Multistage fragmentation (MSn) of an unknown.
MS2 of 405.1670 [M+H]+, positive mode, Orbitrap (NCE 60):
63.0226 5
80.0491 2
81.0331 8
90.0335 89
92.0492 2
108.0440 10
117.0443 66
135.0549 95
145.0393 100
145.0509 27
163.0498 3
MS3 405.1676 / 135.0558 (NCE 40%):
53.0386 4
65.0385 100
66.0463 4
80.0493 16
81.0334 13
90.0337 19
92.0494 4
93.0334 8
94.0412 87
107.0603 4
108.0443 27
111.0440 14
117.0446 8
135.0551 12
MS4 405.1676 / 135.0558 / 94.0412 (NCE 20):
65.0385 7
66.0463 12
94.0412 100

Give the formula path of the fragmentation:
C21H21N6O3+, minus C14H14N4O2 gives C7H7N2O+, minus CHN2 gives C6H6O+
Write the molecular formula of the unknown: C21H20N6O3. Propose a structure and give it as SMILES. C(C1COCC(=O)N1)C1CN(C(=O)c2cccc(-n3cnnn3)c2)c2ccccc21.
